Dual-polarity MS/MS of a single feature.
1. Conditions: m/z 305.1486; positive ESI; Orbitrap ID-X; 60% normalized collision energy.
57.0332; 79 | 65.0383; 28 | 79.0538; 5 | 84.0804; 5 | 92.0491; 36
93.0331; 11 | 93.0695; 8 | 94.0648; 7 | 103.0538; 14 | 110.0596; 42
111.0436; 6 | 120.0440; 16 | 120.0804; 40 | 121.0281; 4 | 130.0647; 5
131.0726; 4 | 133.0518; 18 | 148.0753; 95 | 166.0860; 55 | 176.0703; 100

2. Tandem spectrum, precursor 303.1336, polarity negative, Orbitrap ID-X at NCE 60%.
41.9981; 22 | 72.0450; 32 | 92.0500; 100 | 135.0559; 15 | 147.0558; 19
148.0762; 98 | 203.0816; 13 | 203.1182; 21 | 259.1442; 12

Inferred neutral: 304.1413 from 305.1486 as [M+H]+, 304.1409 from 303.1336 as [M-H]-
1. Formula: C16H20N2O4
2. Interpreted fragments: from the [M+H]+ precursor, 176.0703 C10H10NO2+, 148.0753 C9H10NO+, 120.0804 C8H10N+, 110.0596 C6H8NO+, 57.0332 C3H5O+
3. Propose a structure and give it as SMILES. CCC(=O)Nc1cccc(C(=O)N2CCCC(C(=O)O)C2)c1
